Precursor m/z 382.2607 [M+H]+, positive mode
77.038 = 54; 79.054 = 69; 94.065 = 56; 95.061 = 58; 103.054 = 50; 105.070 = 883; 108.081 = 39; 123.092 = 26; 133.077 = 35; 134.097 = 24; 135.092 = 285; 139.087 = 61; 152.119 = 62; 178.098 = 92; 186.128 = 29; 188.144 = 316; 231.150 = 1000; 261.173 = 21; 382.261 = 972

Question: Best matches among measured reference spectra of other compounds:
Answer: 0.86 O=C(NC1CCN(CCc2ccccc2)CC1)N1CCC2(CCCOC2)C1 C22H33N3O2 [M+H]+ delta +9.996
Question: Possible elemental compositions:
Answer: C22H31N5O (+1.5 ppm), C16H36ClN5O3 (+7.2 ppm), C19H41ClNO2P (-7.7 ppm), C20H41Cl2NO (-8.1 ppm); 23 CHNOPSFCl formulas within 10 ppm
Question: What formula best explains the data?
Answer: C22H31N5O
Question: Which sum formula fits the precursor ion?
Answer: C22H32N5O+
Question: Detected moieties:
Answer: tertiary amine; urea; benzene ring; piperidine; pyrrolidine; pyrazole
Question: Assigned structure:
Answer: Cn1cc(C2CCN(C(=O)NC3CCN(CCc4ccccc4)CC3)C2)cn1
Question: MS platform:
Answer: Bruker timsTOF Pro 2
Question: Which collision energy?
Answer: stepped 20/40/60 eV
Question: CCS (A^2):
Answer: 196.5
